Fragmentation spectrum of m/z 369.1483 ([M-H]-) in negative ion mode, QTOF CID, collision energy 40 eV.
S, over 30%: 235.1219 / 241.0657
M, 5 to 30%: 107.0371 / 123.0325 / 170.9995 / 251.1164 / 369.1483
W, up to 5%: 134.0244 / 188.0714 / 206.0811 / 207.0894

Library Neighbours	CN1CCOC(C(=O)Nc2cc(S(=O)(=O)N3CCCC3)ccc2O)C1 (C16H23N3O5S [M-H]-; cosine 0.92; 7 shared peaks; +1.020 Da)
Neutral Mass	370.1562
Candidate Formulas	C10H20F6N6O2 (+1.0 ppm), C17H26N2O5S (-1.8 ppm), C15H23ClF4N4 (+2.3 ppm), C10H23FN8O4S (+2.4 ppm), C13H22N8O3S (+5.5 ppm); 85 CHNOPSFCl formulas within 10 ppm
Formula	C17H26N2O5S
Smiles	c1cc(O)c(NC(=O)C(OCC)C(C)C)cc1S(=O)(=O)N1CCCC1
